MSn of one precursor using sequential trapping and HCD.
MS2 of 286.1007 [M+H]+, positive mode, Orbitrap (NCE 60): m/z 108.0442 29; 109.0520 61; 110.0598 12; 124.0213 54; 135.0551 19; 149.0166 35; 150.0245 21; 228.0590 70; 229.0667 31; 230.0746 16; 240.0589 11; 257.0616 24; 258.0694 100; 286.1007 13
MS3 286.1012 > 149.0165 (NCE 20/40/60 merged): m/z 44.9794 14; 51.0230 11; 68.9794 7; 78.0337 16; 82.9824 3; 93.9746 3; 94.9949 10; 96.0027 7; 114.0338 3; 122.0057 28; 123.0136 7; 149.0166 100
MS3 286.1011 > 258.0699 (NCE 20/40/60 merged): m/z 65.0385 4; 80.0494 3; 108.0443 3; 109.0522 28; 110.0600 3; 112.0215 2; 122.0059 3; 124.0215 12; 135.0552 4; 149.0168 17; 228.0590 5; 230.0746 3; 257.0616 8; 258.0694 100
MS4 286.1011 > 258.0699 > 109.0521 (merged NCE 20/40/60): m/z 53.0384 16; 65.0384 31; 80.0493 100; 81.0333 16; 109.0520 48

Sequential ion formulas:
C15H16N3OS+ -(C8H11NO)-> C7H5N2S+
C15H16N3OS+ -(C2H4)-> C13H12N3OS+ -(C7H5N2S)-> C6H7NO+
formula	C15H15N3OS
smiles	c1c(C)sc2ncnc(Nc3ccc(OCC)cc3)c12
